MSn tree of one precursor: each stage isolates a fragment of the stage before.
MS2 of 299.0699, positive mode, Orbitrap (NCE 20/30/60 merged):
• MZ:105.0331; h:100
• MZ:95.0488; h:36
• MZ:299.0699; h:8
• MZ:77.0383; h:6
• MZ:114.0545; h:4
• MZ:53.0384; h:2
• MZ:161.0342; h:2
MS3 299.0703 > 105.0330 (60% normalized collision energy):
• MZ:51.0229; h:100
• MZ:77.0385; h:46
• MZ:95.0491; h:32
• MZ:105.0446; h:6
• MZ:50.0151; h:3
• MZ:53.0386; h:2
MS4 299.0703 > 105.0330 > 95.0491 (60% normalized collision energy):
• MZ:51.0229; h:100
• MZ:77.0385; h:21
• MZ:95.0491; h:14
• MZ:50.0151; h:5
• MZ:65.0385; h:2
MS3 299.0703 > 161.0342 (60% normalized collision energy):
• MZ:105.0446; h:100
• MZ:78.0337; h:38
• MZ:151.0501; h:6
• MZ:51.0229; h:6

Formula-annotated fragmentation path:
C12H15N2O5S+ -(C5H10N2O4S)-> C7H5O+
adduct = [M+H]+
formula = C12H14N2O5S
smiles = c1ccc(C(=O)N2CC(S(=O)(=O)NCC(=O)O)C2)cc1
